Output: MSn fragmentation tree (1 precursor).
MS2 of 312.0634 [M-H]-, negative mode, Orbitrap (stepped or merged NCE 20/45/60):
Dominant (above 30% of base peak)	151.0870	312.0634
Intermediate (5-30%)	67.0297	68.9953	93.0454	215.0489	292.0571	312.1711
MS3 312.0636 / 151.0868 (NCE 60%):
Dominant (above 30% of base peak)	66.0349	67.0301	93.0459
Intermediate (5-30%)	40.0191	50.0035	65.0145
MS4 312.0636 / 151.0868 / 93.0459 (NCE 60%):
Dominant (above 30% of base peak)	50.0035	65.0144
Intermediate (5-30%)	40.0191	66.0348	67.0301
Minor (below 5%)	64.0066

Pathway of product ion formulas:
C10H13F3N3O3S-, minus C2H2F3NO2S gives C8H11N2O-, minus C3H6O gives C5H5N2-
Q: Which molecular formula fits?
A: C10H14F3N3O3S
Q: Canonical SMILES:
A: O=S(=O)(NCC(F)(F)F)c1cnn(C2CCOCC2)c1
